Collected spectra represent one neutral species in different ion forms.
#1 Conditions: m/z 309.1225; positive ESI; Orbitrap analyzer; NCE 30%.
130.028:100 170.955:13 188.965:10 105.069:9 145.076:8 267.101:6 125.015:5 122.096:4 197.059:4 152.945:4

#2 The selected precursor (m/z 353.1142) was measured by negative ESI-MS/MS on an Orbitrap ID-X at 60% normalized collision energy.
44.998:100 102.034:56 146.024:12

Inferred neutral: 308.1152 from 309.1225 as [M+H]+, 308.1160 from 353.1142 as [M+HCOO]-
Q: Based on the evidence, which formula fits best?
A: C18H16N2O3
Q: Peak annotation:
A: from the [M+HCOO]- precursor, 146.024 C8H4NO2-; 102.034 C7H4N-; 44.998 CHO2-
Q: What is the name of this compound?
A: 2-oxo-2-(phenethylamino)ethyl 3-cyanobenzoate
Q: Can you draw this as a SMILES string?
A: C(OC(=O)c1cccc(C#N)c1)C(=O)NCCc1ccccc1
